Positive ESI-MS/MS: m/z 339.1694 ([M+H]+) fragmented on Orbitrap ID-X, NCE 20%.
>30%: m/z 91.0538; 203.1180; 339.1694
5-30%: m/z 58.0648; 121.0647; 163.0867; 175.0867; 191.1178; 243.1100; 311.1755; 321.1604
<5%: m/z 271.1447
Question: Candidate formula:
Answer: C20H22N2O3
Question: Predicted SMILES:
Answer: Cc1cccc(OCC(=O)Nc2cccc(NC(=O)C3CC3)c2C)c1
